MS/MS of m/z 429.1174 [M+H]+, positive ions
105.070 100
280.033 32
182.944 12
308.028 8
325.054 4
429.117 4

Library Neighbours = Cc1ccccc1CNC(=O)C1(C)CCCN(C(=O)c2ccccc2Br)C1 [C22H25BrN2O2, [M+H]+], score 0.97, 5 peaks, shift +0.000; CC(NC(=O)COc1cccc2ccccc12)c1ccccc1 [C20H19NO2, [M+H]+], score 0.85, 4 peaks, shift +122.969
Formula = C22H25BrN2O2
Groups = amide, benzene ring, piperidine, aryl bromide
Smiles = Cc1ccc(CNC(=O)C2(C)CCCN(C(=O)c3cccc(Br)c3)C2)cc1
Instrument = Orbitrap ID-X
Collision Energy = NCE 30%
